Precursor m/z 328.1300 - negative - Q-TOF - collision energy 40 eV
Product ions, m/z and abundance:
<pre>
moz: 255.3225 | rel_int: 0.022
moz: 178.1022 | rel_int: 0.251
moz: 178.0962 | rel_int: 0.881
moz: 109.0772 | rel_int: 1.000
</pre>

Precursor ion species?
[M-H]-
Top-ranked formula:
C17H19N3O4
What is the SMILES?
CCn1cc(C(=O)N2CCOc3ccccc3C2C(=O)O)c(C)n1
